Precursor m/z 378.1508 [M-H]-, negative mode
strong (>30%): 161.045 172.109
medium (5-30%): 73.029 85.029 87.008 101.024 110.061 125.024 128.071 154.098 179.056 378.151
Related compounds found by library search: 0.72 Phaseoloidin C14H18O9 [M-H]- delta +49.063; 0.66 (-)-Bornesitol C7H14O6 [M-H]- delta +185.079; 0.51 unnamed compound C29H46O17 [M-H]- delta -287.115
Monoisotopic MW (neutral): 379.1591
Formula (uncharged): C14H25N3O9
Which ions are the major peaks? 172.109 C7H14N3O2-; 161.045 C6H9O5-; 110.061 C6H8NO-
What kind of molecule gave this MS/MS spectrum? Carbohydrates and carbohydrate conjugates
Which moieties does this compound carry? carboxylic acid; alcohol; primary amine
Propose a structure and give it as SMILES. CC1OC(OC2C(O)C(O)C(O)C(O)C2O)C(N)CC1N=C(N)C(=O)O
Exam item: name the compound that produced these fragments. Kasuminl
Q: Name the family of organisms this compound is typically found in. Streptomycetaceae
Instrument: Orbitrap ID-X
Which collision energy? NCE 30%
